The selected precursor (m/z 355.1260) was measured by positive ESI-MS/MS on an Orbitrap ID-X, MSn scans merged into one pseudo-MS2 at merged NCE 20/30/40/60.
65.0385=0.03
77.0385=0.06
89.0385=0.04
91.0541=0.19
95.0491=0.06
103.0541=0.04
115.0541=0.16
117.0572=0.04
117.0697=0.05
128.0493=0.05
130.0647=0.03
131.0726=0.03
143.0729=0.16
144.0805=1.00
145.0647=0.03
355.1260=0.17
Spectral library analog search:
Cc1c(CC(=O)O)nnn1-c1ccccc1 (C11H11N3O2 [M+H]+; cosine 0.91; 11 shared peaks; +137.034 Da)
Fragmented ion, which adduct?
[M+H]+
Candidate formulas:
C17H17F3N2O3 (-1.1 ppm), C11H23Cl2F3N4O (-3.9 ppm), C10H22F4N4OS2 (+4.5 ppm); 46 CHNOPSFCl formulas within 5 ppm
Elemental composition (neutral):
C17H17F3N2O3
Which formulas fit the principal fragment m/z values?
144.0805 C10H10N+, 143.0729 C10H9N+, 128.0493 C9H6N+, 115.0541 C9H7+, 77.0385 C6H5+
Rings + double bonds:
9
Any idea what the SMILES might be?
Cc1cc2ccccc2n1CC(=O)N1CCC(C(=O)O)(C(F)(F)F)C1
